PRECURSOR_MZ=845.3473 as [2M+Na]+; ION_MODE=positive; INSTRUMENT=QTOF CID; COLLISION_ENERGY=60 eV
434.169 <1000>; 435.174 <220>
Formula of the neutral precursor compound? C22H25N3O5. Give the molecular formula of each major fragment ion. 434.169 C22H25N3NaO5+.
